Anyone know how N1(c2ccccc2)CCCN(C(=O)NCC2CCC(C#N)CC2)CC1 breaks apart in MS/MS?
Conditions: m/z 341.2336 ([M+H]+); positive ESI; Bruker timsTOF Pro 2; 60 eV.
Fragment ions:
177.1390 8 C11H17N2+
175.0873 15 C10H11N2O+
149.1087 15 C9H13N2+
134.0973 38 C9H12N+
132.0815 14 C9H10N+
120.0817 92 C8H10N+
118.0660 24 C8H8N+
106.0658 100 C7H8N+
104.0505 6 C7H6N+
95.0863 7 C7H11+
79.0545 9 C6H7+
77.0390 14 C6H5+
CCS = 183.9
